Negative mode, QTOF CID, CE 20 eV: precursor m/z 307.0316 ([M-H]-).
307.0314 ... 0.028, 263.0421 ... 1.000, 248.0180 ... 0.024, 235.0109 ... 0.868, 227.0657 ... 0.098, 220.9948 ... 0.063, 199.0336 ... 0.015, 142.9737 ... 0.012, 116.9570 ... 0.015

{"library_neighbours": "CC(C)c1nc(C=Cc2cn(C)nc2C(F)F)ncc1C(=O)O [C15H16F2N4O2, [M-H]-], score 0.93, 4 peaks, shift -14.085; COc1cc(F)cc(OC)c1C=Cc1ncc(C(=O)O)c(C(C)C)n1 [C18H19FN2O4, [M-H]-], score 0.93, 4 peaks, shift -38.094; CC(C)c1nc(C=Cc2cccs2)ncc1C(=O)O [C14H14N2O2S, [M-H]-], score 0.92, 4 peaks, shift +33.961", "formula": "C14H13ClN2O2S", "fragments": "263.0421 C13H12ClN2S-; 235.0109 C11H8ClN2S-; 227.0657 C13H11N2S-", "groups": "carboxylic acid; thiophene; pyrimidine; aryl chloride", "smiles": "CC(C)c1nc(C=Cc2cc(Cl)cs2)ncc1C(=O)O"}
